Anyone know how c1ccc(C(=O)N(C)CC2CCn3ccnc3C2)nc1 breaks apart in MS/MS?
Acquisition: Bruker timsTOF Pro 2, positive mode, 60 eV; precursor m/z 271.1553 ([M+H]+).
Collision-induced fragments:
78.035 = 1000 (C5H4N+) / 80.050 = 60 (C5H6N+) /
81.046 = 304 (C4H5N2+) / 82.053 = 79 (C4H6N2+) /
106.053 = 318 (C6H6N2+) / 107.062 = 266 (C6H7N2+) /
119.061 = 941 (C7H7N2+) / 120.069 = 336 (C7H8N2+) /
121.077 = 801 (C7H9N2+) / 133.077 = 312 (C8H9N2+) /
135.093 = 237 (C8H11N2+) / 142.053 = 57 (C9H6N2+) /
157.076 = 93 (C10H9N2+) / 168.069 = 55 (C11H8N2+) /
169.077 = 70 (C11H9N2+) / 196.087 = 60 /
208.089 = 76 / 209.083 = 232 (C12H9N4+) /
210.104 = 213 / 237.114 = 422 (C14H13N4+)
